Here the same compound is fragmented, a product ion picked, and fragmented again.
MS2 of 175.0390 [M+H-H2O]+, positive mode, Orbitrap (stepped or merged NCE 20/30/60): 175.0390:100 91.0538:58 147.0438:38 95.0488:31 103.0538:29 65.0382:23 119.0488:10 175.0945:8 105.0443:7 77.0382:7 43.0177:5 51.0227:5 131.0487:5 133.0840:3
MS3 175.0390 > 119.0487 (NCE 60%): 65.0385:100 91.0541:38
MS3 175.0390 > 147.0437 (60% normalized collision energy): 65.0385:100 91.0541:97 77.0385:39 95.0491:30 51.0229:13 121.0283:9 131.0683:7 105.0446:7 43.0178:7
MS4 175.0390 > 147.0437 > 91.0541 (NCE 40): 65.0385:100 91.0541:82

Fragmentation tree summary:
C10H7O3+ -(C2O2)-> C8H7O+
C10H7O3+ -(CO)-> C9H7O2+ -(C2O2)-> C7H7+
formula	C10H8O4
smiles	O=C(O)c1oc2ccccc2c1CO
name	3-(hydroxymethyl)-1-benzofuran-2-carboxylic acid
